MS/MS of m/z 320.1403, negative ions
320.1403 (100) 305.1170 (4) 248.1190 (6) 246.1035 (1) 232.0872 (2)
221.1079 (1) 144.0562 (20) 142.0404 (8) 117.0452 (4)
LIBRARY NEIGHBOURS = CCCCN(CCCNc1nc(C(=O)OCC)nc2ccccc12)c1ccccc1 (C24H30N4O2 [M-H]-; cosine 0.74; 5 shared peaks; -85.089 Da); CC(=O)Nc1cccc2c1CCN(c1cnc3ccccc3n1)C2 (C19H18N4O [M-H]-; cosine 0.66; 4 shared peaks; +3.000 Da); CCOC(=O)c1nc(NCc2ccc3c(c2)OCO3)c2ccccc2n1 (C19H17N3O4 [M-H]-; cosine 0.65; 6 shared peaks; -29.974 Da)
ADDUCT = [M-H]-
NEUTRAL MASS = 321.1477
FORMULA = C19H19N3O2
FRAGMENTS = 305.1170 C18H15N3O2-, 248.1190 C16H14N3-, 144.0562 C8H6N3-, 142.0404 C8H4N3-
NEUTRAL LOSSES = CH3 (a methyl radical) to 305.1170
SMILES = c1ccc2nc(C(=O)OCC)nc(NC(C)c3ccccc3)c2c1
INSTRUMENT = Orbitrap ID-X
COLLISION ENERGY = NCE 20/45/60 merged
